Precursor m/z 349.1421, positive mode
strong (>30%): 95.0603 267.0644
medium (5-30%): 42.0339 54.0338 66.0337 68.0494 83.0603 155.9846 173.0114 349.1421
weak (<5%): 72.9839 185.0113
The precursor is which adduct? [M+H]+
Assigned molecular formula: C17H21ClN4O2
Give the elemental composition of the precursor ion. C17H22ClN4O2+
Main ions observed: 267.0644 C11H12ClN4O2+; 173.0114 C6H6ClN2O2+; 155.9846 C6H3ClNO2+; 95.0603 C5H7N2+; 83.0603 C4H7N2+
Total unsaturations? 9
Substructure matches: amide; pyridine; pyrazole; aryl chloride
Compound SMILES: Cc1[nH]ncc1CNC(=O)c1cnc(OC2CCCCC2)c(Cl)c1
MS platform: Orbitrap ID-X, MSn scans merged into one pseudo-MS2
CE: merged NCE 20/30/40/60
